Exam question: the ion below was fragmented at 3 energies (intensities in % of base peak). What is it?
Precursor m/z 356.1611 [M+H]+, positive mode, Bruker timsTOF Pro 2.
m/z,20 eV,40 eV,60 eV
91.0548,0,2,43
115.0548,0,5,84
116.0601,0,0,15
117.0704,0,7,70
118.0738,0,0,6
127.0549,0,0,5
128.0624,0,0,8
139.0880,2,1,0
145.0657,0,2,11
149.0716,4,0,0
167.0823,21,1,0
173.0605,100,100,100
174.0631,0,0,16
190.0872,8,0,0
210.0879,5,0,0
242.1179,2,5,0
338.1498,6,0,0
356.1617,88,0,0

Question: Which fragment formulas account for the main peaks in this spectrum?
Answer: 173.0605 C11H9O2+, 167.0823 C8H11N2O2+, 145.0657 C10H9O+, 117.0704 C9H9+, 115.0548 C9H7+
Question: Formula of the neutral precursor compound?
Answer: C19H21N3O4
Question: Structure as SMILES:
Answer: Cc1c(C(=O)NC2COCC2Oc2cnn(C)c2)oc2c(C)cccc12
